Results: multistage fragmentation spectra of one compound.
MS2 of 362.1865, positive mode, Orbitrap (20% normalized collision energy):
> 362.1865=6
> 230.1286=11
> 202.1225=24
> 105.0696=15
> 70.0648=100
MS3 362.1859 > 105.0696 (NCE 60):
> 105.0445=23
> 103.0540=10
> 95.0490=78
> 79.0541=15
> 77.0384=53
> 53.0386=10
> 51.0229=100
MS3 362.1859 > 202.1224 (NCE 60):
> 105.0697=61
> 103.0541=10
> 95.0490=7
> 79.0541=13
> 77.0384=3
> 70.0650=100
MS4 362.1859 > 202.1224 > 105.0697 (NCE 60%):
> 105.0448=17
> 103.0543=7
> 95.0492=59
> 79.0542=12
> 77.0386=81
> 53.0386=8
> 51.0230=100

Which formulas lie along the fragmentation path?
C22H24N3O2+ -(C14H15N3O2)-> C8H9+
C22H24N3O2+ -(C9H8N2O)-> C13H16NO+ -(C5H7NO)-> C8H9+
Precursor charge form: [M+H]+. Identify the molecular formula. C22H23N3O2. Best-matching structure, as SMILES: Cc1cccc(-c2noc(C3CCCN3C(=O)C(C)c3ccccc3)n2)c1. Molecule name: 1-{2-[3-(3-METHYLPHENYL)-1,2,4-OXADIAZOL-5-YL]PYRROLIDIN-1-YL}-2-PHENYLPROPAN-1-ONE.
